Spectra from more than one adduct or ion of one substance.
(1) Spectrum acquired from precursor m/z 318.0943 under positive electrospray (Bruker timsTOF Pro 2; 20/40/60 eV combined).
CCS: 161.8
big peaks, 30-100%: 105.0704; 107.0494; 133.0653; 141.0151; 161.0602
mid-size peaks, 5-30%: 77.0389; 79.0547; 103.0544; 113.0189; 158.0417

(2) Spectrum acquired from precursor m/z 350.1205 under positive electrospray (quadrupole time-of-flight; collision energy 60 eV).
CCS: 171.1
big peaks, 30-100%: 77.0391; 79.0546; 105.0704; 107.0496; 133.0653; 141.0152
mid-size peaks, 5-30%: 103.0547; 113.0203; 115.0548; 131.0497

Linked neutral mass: 349.1132 from 318.0943 as [M+H-CH3OH]+; 349.1132 from 350.1205 as [M+H]+
Q: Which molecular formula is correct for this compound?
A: C18H17F2NO4
Q: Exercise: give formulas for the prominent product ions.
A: from the [M+H]+ precursor, 141.0152 C7H3F2O+; 133.0653 C9H9O+; 107.0496 C7H7O+; 105.0704 C8H9+; 77.0391 C6H5+
Q: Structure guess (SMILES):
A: COC(=O)C(CNC(=O)c1c(F)cccc1F)Cc1ccc(O)cc1
